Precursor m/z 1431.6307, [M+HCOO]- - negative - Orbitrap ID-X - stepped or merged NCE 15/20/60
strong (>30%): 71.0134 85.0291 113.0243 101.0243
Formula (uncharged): C63H102O33. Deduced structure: CC1OC(OC2C(OC(=O)C34CCC(C)(C)CC3C3=CCC5C6(C)CC(O)C(OC7OC(CO)C(OC8OC(CO)C(O)C(O)C8O)C(O)C7O)C(C)(CO)C6C(O)CC5(C)C3(C)CC4O)OCC(O)C2O)C(O)C(O)C1OC1OCC(O)C(OC2OCC(O)(CO)C2O)C1O.
